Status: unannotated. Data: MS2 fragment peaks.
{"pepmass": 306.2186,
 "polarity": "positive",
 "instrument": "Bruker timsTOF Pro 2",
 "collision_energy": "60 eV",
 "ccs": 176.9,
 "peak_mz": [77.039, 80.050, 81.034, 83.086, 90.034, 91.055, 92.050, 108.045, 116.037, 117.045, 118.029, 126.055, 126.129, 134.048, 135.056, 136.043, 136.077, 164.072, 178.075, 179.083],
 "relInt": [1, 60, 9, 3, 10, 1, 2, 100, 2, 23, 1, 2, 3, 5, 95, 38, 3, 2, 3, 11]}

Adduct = [M+H]+
Neutral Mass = 305.2103
Precursor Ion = C17H28N3O2+
Fragments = 179.083 C9H11N2O2+; 135.056 C7H7N2O+; 134.048 C7H6N2O+; 117.045 C7H5N2+; 108.045 C6H6NO+; 90.034 C6H4N+; 83.086 C6H11+; 80.050 C5H6N+
Formula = C17H27N3O2
Rdbe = 6
Groups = amide, tertiary amine, pyridine, pyrrolidine
Smiles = CCOc1cccc(CC(=O)NCCN2CCCC2(C)C)n1
